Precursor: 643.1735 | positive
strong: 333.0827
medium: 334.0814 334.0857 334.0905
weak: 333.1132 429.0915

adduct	[2M+Na]+
formula	C15H13F3N2O2
precursor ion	C30H26F6N4NaO4+
rdbe	9
instrument	Bruker timsTOF Pro 2
collision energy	20 eV
